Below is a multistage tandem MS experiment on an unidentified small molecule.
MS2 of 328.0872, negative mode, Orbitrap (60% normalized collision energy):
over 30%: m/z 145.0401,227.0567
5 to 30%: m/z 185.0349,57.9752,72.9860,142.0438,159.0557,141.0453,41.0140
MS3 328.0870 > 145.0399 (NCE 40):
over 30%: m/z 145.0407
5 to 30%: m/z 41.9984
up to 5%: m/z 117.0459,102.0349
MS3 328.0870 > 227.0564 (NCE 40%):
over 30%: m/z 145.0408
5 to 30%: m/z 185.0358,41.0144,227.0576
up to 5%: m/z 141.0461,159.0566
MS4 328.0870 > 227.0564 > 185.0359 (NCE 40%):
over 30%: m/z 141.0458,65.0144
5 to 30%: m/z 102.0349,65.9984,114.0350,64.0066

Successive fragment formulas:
C15H14N5O2S- -(C7H9N3OS)-> C8H5N2O-
In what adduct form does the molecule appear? [M-H]-
Formula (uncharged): C15H15N5O2S
Predicted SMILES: O=c1c2ccccc2ncn1CC(=O)Nc1nnc(CCC)s1
